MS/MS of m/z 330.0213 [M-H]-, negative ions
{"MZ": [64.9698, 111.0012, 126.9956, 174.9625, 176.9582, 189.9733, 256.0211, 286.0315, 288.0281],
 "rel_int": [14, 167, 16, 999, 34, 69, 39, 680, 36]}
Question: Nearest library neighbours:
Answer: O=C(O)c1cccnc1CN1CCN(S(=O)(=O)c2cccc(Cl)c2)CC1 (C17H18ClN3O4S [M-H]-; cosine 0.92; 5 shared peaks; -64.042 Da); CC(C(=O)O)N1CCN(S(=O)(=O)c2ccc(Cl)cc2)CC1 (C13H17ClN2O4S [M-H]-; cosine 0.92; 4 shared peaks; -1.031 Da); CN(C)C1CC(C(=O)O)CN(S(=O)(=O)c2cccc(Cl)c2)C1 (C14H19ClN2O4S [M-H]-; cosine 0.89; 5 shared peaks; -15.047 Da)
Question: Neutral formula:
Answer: C13H14ClNO5S
Question: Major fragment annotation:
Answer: 286.0315 C12H13ClNO3S-; 256.0211 C11H11ClNO2S-; 189.9733 C6H5ClNO2S-; 174.9625 C6H4ClO2S-; 111.0012 C6H4Cl-
Question: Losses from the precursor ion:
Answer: CO2 (carbon dioxide) to 286.0315
Question: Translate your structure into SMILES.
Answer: O=C(O)c1ccc(Cl)cc1S(=O)(=O)N1CC2COCC2C1
Question: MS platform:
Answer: Bruker timsTOF Pro 2
Question: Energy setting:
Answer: stepped 20/40/60 eV
Question: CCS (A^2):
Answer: 167.3
